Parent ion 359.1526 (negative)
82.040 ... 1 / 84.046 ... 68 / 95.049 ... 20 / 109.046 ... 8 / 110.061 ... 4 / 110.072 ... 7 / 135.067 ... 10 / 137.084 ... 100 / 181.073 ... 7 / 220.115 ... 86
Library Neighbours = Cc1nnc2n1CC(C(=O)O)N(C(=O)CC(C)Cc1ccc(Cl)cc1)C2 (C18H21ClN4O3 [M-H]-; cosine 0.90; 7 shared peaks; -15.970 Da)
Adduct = [M-H]-
Candidate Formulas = C18H21FN4O3 (+0.3 ppm), C17H28O6S (-2.2 ppm), C13H24F4N4OS (-2.3 ppm), C21H28OS2 (+4.8 ppm), C13H27F3N4S2 (-8.5 ppm); 75 CHNOPSFCl formulas within 10 ppm
Formula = C18H21FN4O3
Fragments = 220.115 C13H15FNO-; 181.073 C7H9N4O2-; 137.084 C6H9N4-; 135.067 C6H7N4-; 110.072 C5H8N3-; 109.046 C7H6F-; 95.049 C6H7O-; 84.046 C4H6NO-
Smiles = Cc1nnc2n1CC(C(=O)O)N(C(=O)CC(C)Cc1cccc(F)c1)C2
Instrument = Bruker timsTOF Pro 2
Collision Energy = 40 eV
Ccs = 187.2
